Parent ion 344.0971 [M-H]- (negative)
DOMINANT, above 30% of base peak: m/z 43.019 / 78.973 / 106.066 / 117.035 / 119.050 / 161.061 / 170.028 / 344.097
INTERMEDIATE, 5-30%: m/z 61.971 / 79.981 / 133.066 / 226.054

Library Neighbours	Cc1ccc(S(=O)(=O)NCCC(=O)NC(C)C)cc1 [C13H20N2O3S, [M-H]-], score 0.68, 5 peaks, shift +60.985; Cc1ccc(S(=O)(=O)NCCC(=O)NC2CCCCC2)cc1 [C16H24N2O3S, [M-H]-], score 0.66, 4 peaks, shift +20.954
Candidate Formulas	C12H25Cl2N3O2S (-0.2 ppm), C8H15ClF3N9O (+1.0 ppm), C13H14F3N5O3 (-1.4 ppm), C18H19NO4S (+2.6 ppm), C11H14ClF2N9 (+4.3 ppm); 37 CHNOPSFCl formulas within 5 ppm
Formula	C18H19NO4S
Precursor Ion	C18H18NO4S-
Fragments	226.054 C10H12NO3S-, 170.028 C7H8NO2S-, 161.061 C10H9O2-, 133.066 C9H9O-, 119.050 C8H7O-, 117.035 C8H5O-, 78.973 HNO2S-, 43.019 C2H3O-
Smiles	O=S(=O)(NCCC(O)c1cc2ccccc2o1)c1cccc(C)c1
Instrument	Orbitrap ID-X, MSn scans merged into one pseudo-MS2
Collision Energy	merged NCE 20/30/40/60
